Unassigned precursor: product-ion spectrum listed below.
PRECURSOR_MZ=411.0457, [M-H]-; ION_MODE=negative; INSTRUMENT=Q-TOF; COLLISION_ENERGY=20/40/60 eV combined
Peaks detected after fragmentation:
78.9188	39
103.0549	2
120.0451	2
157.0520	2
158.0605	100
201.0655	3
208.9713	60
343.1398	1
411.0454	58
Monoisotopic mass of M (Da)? 412.0535
Precursor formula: C19H16BrN4O2-
Major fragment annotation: 208.9713 C8H6BrN2-; 201.0655 C11H9N2O2-; 158.0605 C10H8NO-; 78.9188 Br-
Ion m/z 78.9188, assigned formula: Br-
Interpret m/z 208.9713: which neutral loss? C11H10N2O2
Diagnostic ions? 78.9188 = bromide
Which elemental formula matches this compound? C19H17BrN4O2
Number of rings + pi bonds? 13
Contained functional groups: amide, lactam, benzene ring, pyridine, imidazole, aryl bromide
What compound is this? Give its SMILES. c1cc2c(cc1C(C)NC(=O)c1c(C)nc3ccc(Br)cn13)CC(=O)N2
Q: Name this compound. 6-bromo-2-methyl-N-[1-(2-oxo-2,3-dihydro-1H-indol-5-yl)ethyl]imidazo[1,2-a]pyridine-3-carboxamide
